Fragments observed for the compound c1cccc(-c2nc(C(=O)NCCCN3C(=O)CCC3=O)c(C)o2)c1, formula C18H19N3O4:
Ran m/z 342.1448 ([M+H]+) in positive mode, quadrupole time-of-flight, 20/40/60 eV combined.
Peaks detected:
m/z 84.0456 | 3 <C4H6NO+>; 89.0396 | 8; 112.0401 | 6 <C5H6NO2+>; 116.0503 | 86 <C8H6N+>; 139.0874 | 5 <C7H11N2O+>; 140.0715 | 48 <C7H10NO2+>; 144.0452 | 28 <C9H6NO+>; 158.0609 | 18 <C10H8NO+>; 160.0761 | 7 <C10H10NO+>; 186.0557 | 100 <C11H8NO2+>; 204.0664 | 4; 324.1345 | 3 <C18H18N3O3+>; 342.1450 | 97 <C18H20N3O4+>
CCS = 185.6
